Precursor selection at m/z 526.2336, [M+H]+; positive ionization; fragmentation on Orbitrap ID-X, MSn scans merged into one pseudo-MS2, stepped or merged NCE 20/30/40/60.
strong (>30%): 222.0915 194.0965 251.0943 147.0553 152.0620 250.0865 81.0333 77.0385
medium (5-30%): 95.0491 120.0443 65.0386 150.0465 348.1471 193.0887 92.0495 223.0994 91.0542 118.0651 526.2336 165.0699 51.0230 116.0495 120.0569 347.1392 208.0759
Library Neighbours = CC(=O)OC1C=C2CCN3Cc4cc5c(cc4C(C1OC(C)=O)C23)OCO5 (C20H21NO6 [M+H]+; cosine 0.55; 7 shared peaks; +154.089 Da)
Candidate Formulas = C31H31N3O5 (-0.1 ppm), C21H41Cl2F3N3O2P (-0.4 ppm), C17H42ClFN7O2PS2 (+2.2 ppm), C29H36NO6P (-3.2 ppm); 156 CHNOPSFCl formulas within 5 ppm
Formula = C31H31N3O5
Precursor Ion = C31H32N3O5+
Fragments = 251.0943 C16H13NO2+, 250.0865 C16H12NO2+, 222.0915 C15H12NO+, 194.0965 C14H12N+, 147.0553 C8H7N2O+, 120.0443 C7H6NO+, 81.0333 C5H5O+, 77.0385 C6H5+
Class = Diazanaphthalenes / Benzodiazines
Smiles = N1c2ccccc2C(=O)N(Cc2ccco2)C1c1ccc(OC)c(COc2c(C)cc(NC(C)=O)cc2C)c1
